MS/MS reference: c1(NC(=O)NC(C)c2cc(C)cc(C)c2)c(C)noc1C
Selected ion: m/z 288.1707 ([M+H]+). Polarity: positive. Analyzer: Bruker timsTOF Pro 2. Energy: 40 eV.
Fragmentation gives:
m/z | 91.0552 | 105.0705 | 115.0545 | 117.0705 | 118.0782 | 131.0860 | 133.1019
Abund | 8 | 27 | 5 | 5 | 6 | 14 | 100
CCS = 249.5
